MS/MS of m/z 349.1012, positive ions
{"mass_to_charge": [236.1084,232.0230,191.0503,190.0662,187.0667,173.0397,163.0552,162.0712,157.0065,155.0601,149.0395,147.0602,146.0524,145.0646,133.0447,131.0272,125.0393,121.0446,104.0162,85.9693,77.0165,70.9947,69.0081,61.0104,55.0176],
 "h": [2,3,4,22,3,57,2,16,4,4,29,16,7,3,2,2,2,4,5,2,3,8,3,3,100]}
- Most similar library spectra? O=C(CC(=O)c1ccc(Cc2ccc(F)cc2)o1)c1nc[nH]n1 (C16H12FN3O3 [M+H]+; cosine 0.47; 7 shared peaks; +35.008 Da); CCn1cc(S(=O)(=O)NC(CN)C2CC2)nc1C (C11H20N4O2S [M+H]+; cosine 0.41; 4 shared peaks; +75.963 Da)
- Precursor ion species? [M+H]+
- State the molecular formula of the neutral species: C17H17FN2O3S
- What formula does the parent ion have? C17H18FN2O3S+
- Give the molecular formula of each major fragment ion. 173.0397 C11H6FO+; 149.0395 C9H6FO+; 55.0176 C3H3O+
- Precursor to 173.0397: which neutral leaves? C6H12N2O2S
- Compound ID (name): ethyl 6-(3-fluorophenyl)-8-methyl-4-oxo-3,4-dihydro-2H,6H-pyrimido[2,1-b][1,3]thiazine-7-carboxylate
- Report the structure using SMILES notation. CCOC(=O)C1=C(C)N=C2SCCC(=O)N2C1c1cccc(F)c1
- Instrument: Orbitrap ID-X
- CE: NCE 60%
